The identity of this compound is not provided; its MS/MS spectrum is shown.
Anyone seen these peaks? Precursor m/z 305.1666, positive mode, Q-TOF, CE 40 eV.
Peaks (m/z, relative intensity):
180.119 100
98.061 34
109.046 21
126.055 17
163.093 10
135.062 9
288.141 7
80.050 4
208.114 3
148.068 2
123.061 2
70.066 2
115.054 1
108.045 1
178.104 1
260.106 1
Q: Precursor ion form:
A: [M+H]+
Q: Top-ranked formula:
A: C17H21FN2O2
Q: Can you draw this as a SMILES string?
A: O=C1CC(C(=O)N2CCC(Cc3ccc(F)cc3)C2)CCN1
